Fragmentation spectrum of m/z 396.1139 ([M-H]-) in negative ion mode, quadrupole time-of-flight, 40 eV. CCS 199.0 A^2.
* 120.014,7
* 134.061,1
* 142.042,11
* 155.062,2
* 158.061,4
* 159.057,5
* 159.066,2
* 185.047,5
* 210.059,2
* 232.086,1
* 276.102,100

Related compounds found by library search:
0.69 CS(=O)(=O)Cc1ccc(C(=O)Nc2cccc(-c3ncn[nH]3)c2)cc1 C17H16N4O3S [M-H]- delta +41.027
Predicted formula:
C19H19N5O3S
Q: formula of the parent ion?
C19H18N5O3S-
Best-matching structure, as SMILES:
Cc1ccc(S(=O)(=O)NC2CC2)cc1C(=O)Nc1ccn(-c2ccncc2)n1
